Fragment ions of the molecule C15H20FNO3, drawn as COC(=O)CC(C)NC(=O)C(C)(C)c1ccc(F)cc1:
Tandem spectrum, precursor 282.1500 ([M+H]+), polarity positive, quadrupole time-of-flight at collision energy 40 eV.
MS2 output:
# minor (0-5%)
97.0451 [C6H6F+]
# major (30-100%)
109.0452 [C7H6F+], 137.0766 [C9H10F+]
